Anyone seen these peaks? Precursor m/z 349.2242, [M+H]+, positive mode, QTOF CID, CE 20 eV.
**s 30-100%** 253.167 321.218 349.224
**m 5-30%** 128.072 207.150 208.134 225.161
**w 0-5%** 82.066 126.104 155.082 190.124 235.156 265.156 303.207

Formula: C18H28N4O3
Smiles: CC(C)(C)c1cn(C2CC(C(=O)O)CC2NC(=O)C2CCCC2)nn1
